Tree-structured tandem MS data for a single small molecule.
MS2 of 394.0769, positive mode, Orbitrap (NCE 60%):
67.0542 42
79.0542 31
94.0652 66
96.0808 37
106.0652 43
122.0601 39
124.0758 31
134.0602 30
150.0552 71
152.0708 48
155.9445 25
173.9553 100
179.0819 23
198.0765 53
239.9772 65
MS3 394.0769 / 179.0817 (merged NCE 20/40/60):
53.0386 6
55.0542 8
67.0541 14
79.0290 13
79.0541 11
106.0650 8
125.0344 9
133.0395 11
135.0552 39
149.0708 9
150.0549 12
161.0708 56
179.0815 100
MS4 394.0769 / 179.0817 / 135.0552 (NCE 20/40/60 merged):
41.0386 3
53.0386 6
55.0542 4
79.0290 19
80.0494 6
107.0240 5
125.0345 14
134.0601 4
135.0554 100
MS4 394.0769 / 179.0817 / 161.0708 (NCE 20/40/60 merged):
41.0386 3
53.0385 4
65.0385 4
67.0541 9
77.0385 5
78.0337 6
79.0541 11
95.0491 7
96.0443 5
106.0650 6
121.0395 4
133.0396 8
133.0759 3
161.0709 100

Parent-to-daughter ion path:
C17H21BrN3O3+, minus C8H10BrNO gives C9H11N2O2+, minus C2H4O gives C7H7N2O+
C17H21BrN3O3+, minus C8H10BrNO gives C9H11N2O2+, minus H2O gives C9H9N2O+
{"adduct": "[M+H]+", "formula": "C17H20BrN3O3", "smiles": "CC(C)N(C(=O)c1coc(C2CCOCC2)n1)c1ccc(Br)cn1"}
